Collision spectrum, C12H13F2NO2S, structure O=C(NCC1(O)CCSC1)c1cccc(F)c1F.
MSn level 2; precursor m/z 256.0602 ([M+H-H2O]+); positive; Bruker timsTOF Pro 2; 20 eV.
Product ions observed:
strong (>30%): 99.0265 [C5H7S+]
medium (5-30%): 101.0226 141.0151 [C7H3F2O+] 256.0608 [C12H12F2NOS+]
weak (<5%): 170.0423 [C8H6F2NO+]
CCS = 150.7
